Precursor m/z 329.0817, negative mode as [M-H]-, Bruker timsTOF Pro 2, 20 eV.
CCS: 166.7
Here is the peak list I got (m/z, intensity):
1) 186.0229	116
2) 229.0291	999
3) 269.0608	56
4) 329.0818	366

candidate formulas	C13H18N2O6S (+1.3 ppm), C12H21F2O4PS (+7.1 ppm), C12H19N4O3PS (-7.8 ppm); 81 CHNOPSFCl formulas within 10 ppm
formula	C13H18N2O6S
fragments	269.0608 C11H13N2O4S-; 229.0291 C8H9N2O4S-; 186.0229 C7H8NO3S-
neutral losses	C2H4O2 (acetic acid) to 269.0608
rdbe	6
groups	carboxylic acid; amide; methoxy; sulfonamide; benzene ring
smiles	COc1ccc(S(=O)(=O)NC(C)(C)CC(=O)O)cc1C(N)=O
